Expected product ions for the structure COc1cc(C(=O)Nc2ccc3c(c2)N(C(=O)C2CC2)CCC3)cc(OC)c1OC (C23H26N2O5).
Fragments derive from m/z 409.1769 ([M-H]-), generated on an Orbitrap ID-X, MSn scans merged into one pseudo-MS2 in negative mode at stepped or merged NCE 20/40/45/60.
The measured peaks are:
<mz>409.1769 379.1297 137.0242 120.0091 335.1034 393.1453 394.1531 307.1085</mz>
<rel>100 68 65 57 53 47 35 29</rel>
<ion>"C23H25N2O5-" "C21H19N2O5-" "" "" "C19H15N2O4-" "C22H21N2O5-" "C22H22N2O5-" "C18H15N2O3-"</ion>
